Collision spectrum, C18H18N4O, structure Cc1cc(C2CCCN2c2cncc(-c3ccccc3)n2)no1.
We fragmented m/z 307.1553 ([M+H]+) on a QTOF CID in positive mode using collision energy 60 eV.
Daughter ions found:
strong (>30%): 128.0505 196.0881 [C12H10N3+]
medium (5-30%): 91.0552 102.0468 155.0613 [C10H7N2+] 208.0876 [C13H10N3+] 209.0949 224.1189 [C14H14N3+]
Collision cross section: 176.8
